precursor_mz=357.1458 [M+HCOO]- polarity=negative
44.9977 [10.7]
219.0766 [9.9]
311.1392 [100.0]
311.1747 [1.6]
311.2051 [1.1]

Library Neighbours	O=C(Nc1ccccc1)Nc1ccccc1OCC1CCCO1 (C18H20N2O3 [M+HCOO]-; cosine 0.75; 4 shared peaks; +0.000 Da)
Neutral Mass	312.1474
Formula	C18H20N2O3
Fragments	311.1392 C18H19N2O3-, 219.0766 C11H11N2O3-
Neutral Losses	CH2O2 (formic acid from the adduct) to 311.1392
Groups	amide, methoxy, benzene ring
Smiles	COCCNC(=O)c1cccc(NC(=O)Cc2ccccc2)c1
Instrument	Orbitrap ID-X
Collision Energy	NCE 20
